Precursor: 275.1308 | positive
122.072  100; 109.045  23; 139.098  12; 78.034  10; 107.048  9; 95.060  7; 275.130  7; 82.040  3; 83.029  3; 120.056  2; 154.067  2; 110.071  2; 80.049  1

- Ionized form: [M+H]+
- Which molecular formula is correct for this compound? C14H15FN4O
- Looking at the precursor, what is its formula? C14H16FN4O+
- Calculate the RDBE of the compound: 9
- What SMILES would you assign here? n1nc[nH]c1C1(NC(=O)Cc2ccc(F)cc2)CCC1
- Instrument: Bruker timsTOF Pro 2
- Collision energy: 20/40/60 eV combined
- Collision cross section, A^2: 162.7
